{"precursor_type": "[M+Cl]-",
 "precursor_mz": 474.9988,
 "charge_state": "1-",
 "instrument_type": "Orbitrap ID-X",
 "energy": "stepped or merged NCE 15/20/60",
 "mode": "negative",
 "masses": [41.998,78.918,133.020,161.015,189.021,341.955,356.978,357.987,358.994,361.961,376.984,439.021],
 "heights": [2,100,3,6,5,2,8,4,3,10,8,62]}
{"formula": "C17H15BrF2N4O3", "class": "Benzene and substituted derivatives / Benzoic acids and derivatives", "name": "Binimetinib", "smiles": "Cn1cnc2c(F)c(Nc3ccc(Br)cc3F)c(C(=O)NOCCO)cc21"}
